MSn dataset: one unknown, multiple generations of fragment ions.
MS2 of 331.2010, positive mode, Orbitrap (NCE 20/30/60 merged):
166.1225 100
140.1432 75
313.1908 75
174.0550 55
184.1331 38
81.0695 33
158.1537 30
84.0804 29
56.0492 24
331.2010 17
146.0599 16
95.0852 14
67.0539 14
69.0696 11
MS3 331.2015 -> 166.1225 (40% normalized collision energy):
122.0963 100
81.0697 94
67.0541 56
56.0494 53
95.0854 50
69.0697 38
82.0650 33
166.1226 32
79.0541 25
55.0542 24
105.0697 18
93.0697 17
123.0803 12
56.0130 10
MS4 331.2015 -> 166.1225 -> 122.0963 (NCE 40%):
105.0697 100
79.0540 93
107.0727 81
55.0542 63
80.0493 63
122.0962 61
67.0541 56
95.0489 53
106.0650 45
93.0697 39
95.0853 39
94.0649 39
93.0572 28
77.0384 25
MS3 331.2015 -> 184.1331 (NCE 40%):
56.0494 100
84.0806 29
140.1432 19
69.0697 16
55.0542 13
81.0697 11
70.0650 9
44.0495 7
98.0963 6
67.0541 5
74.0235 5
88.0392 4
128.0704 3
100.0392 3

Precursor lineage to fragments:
C19H27N2O3+ -(C9H11NO2)-> C10H16NO+ -(C2H4O)-> C8H12N+
C19H27N2O3+ -(C9H9NO)-> C10H18NO2+
1. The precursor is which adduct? [M+H]+
2. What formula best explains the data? C19H26N2O3
3. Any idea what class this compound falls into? Organoheterocyclic compounds > Indoles and derivatives > Indolecarboxylic acids and derivatives
4. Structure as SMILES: COc1ccc2[nH]c(C(=O)N3CCC(CC(C)(C)O)CC3)cc2c1
